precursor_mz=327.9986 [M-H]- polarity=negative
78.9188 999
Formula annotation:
C13H13BrFNO3
Assigned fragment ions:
78.9188 Br-
Structure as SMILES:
O=C(NC1(C(=O)O)CCCC1)c1cc(F)ccc1Br
What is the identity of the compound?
1-(2-bromo-5-fluorobenzamido)cyclopentane-1-carboxylic acid
MS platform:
Bruker timsTOF Pro 2
Energy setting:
40 eV
CCS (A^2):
230.7
